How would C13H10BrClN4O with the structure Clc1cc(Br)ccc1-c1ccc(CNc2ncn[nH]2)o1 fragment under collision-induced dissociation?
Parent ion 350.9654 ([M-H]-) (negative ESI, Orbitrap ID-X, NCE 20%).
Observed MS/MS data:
pic 78.9181 / 7 Br-, pic 82.0276 / 8 C2H2N4-, pic 93.0198 / 5, pic 161.0455 / 100 C7H5N4O-, pic 188.9096 / 5 C6H3BrCl-, pic 230.9200 / 3, pic 314.9866 / 5 C13H8BrN4O-, pic 350.9631 / 10 C13H9BrClN4O-
